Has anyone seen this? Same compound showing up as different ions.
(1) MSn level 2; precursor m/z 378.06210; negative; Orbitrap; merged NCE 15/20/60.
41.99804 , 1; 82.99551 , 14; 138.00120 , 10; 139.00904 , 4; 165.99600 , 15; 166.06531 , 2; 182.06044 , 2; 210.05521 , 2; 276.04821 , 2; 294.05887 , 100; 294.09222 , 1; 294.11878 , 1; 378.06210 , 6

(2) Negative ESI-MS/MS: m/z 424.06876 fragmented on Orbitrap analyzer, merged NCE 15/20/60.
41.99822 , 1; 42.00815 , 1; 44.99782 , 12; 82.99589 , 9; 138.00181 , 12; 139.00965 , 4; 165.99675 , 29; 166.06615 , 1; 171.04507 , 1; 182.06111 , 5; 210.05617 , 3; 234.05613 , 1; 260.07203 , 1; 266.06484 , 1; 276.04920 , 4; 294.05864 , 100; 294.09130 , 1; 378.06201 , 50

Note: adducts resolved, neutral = 379.0694 from 378.06210 as [M-H]-; 379.0706 from 424.06876 as [M+HCOO]-.
Predicted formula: C21H17NO2S2. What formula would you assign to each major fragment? from the [M-H]- precursor, 294.05887 C17H12NO2S-, 165.99600 C7H4NO2S-, 139.00904 C6H5NOS-, 138.00120 C6H4NOS-, 82.99551 C4H3S-. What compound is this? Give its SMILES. O=C(NCC(O)(c1ccsc1)c1cccs1)c1cccc2ccccc12.
